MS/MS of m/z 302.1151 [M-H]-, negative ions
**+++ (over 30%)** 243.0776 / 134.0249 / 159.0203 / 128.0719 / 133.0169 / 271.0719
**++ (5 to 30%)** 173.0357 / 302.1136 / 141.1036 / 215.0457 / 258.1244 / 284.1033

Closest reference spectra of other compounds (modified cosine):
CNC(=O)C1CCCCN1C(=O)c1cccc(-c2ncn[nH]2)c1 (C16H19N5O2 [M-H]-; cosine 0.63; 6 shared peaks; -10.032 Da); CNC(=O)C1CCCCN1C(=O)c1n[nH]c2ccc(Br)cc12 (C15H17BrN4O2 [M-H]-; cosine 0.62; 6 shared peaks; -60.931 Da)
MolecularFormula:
C15H17N3O4
Seeing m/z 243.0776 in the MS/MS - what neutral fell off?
C2H5NO
Give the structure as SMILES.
C1CCN(C(=O)c2ccc3oc(=O)[nH]c3c2)C(C(=O)NC)C1
What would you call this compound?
N-methyl-1-(2-oxo-2,3-dihydro-1,3-benzoxazole-5-carbonyl)piperidine-2-carboxamide
Which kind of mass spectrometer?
Bruker timsTOF Pro 2
CE:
40 eV
Collision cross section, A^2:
175.6
